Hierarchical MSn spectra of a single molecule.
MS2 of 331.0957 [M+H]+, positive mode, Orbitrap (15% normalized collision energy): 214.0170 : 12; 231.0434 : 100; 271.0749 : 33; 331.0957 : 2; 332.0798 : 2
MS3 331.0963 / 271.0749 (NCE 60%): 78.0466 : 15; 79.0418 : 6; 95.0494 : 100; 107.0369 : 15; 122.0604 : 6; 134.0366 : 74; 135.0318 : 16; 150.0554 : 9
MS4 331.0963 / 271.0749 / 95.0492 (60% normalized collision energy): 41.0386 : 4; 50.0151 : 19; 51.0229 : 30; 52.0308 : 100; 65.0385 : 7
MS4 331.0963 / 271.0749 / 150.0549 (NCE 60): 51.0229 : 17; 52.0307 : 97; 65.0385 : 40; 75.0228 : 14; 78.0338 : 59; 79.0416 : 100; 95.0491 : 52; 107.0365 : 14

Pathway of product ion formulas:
C13H19N2O6S+, minus C2H4O2 gives C11H15N2O4S+, minus C3H7NO2S gives C8H8NO2+
- Formula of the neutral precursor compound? C13H18N2O6S
- Resolved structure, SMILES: COc1ccc(S(=O)(=O)NC(C)(C)CC(=O)O)cc1C(N)=O
- Compound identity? 3-(3-carbamoyl-4-methoxybenzenesulfonamido)-3-methylbutanoic acid
